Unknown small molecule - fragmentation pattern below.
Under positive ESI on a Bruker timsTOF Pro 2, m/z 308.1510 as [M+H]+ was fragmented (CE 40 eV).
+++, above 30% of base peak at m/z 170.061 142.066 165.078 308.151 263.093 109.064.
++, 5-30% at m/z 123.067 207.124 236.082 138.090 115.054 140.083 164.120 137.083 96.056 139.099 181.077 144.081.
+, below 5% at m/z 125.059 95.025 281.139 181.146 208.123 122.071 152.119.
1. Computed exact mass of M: 307.1433
2. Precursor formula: C17H18N5O+
3. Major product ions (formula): 263.093 C15H11N4O+; 170.061 C11H8NO+; 165.078 C7H9N4O+; 142.066 C10H8N+; 123.067 C5H7N4+
4. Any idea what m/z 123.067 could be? C5H7N4+
5. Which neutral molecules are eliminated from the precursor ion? C2H7N (dimethylamine or ethylamine) to 263.093
6. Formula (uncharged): C17H17N5O
7. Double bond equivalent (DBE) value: 12
8. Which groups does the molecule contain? amide, aniline nitrogen, benzene ring, pyridine, pyrimidine
9. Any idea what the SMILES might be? Cc1ccnc2ccc(C(=O)Nc3cncnc3N(C)C)cc12
